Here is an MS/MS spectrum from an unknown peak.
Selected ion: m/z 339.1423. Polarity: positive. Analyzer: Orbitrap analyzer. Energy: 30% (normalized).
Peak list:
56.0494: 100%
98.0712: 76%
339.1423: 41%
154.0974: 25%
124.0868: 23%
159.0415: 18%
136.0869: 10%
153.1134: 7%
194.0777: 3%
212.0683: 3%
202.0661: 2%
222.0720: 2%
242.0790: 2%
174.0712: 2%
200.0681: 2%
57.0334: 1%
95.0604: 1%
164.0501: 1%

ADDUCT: [M+H]+
FORMULA: C16H17F3N4O
GROUPS: amide, benzene ring, trifluoromethyl
SMILES: Cc1nc(C)n(C2CN(C(=O)Cc3ccccc3C(F)(F)F)C2)n1
